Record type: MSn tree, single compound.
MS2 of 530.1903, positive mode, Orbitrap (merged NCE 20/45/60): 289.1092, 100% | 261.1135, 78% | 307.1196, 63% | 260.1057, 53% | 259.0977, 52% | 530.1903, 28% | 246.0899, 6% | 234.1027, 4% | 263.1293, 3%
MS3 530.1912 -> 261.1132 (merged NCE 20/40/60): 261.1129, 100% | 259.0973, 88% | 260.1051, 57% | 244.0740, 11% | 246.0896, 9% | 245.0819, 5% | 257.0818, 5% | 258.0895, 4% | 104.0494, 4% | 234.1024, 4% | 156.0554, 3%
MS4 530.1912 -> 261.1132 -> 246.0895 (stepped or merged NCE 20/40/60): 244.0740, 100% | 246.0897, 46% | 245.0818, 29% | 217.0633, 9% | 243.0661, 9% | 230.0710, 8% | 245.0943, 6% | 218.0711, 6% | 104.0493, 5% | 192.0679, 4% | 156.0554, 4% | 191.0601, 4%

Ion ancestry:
C28H23F3N7O+ -(C12H10F3N3O)-> C16H13N4+ -(CH3)-> C15H10N4+
1. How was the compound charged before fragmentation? [M+H]+
2. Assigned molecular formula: C28H22F3N7O
3. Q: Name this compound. Nilotinib
4. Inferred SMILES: Cc1cn(-c2cc(NC(=O)c3ccc(C)c(Nc4nccc(-c5cccnc5)n4)c3)cc(C(F)(F)F)c2)cn1
